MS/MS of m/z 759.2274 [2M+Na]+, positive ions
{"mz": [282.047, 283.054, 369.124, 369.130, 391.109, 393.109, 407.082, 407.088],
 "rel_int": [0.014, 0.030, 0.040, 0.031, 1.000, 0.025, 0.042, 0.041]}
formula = C17H21FN2O4S
instrument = Bruker timsTOF Pro 2
collision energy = 40 eV
ccs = 248.8
